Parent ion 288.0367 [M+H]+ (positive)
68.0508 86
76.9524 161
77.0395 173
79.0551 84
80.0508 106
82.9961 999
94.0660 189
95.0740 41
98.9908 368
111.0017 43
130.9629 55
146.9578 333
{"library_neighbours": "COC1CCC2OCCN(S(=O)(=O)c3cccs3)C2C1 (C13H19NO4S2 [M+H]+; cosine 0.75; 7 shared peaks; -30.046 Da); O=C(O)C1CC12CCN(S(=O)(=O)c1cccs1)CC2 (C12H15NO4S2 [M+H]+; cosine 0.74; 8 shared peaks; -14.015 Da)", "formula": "C11H13NO4S2", "fragments": "146.9578 C4H3O2S2+, 130.9629 C4H3OS2+, 94.0660 C6H8N+, 82.9961 C4H3S+, 80.0508 C5H6N+, 79.0551 C6H7+, 77.0395 C6H5+, 68.0508 C4H6N+", "smiles": "c1cscc1S(=O)(=O)N1C2CCC1C(C(=O)O)C2", "instrument": "Bruker timsTOF Pro 2", "collision_energy": "60 eV"}
